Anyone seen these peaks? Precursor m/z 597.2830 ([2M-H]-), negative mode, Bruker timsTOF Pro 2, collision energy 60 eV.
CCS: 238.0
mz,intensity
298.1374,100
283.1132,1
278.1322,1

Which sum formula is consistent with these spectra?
C14H19F2N3O2
